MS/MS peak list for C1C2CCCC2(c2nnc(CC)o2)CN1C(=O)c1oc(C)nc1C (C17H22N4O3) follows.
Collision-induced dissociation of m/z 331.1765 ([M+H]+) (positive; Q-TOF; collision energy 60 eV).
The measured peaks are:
96.0449 = 100 = C5H6NO+
97.0406 = 42 = C4H5N2O+
91.0546 = 42 = C7H7+
77.0391 = 39
93.0705 = 30 = C7H9+
68.0506 = 22 = C4H6N+
79.0545 = 16 = C6H7+
163.0872 = 16 = C9H11N2O+
99.0561 = 12 = C4H7N2O+
81.0704 = 10 = C6H9+
177.1026 = 10 = C10H13N2O+
124.0404 = 10 = C6H6NO2+
